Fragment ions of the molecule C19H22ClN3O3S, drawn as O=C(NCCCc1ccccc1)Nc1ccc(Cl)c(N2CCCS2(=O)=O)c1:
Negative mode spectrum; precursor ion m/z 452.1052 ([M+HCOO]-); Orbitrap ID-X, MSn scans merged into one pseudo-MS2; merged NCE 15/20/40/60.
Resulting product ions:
245.014  100
406.097  28
153.021  24
63.962  16 O2S-
181.053  5
44.998  3
145.076  3
